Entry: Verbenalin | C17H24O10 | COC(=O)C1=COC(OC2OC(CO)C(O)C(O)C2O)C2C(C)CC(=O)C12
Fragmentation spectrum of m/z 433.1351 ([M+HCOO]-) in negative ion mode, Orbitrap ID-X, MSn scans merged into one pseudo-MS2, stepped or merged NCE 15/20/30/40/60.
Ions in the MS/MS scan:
INTENSE: m/z 68.998 / 101.024
MODERATE: m/z 41.003 / 44.998 / 121.066 / 151.004 / 193.050 / 225.076 / 271.023 / 300.026 / 301.033
FAINT: m/z 95.014 / 106.042 / 109.066 / 137.061 / 255.029
